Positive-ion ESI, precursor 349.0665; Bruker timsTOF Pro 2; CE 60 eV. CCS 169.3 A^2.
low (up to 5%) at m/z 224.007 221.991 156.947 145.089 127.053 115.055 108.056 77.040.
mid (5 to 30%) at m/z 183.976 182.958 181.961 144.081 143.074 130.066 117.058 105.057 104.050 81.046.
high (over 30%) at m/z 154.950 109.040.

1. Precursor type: [M+H]+
2. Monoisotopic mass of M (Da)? 348.0586
3. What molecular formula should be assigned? C15H17BrN4O
4. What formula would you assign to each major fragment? 181.961 C7H5BrN+; 154.950 C6H4Br+; 109.040 C5H5N2O+
5. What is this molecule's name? N-[1-(2-bromophenyl)pyrrolidin-3-yl]-1-methyl-1H-imidazole-4-carboxamide
6. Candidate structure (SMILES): Cn1cnc(C(=O)NC2CCN(c3ccccc3Br)C2)c1
